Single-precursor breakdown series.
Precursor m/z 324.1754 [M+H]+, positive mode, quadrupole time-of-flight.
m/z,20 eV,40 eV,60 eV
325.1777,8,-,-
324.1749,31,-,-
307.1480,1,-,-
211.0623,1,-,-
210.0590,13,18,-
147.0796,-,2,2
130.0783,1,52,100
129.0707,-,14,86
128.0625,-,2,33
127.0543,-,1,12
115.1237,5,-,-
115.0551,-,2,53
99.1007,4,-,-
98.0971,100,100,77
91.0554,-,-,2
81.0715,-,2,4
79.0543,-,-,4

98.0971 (C6H12N+) dominates at low energy and 130.0783 (C10H10+) at high energy.
fragments: 210.0590 C10H12NO2S+; 130.0783 C10H10+; 129.0707 C10H9+; 128.0625 C10H8+; 127.0543 C10H7+; 115.0551 C9H7+; 98.0971 C6H12N+
formula: C16H25N3O2S
smiles: NS(=O)(=O)c1ccc2c(c1)C(NC1CCCCNC1)CCC2
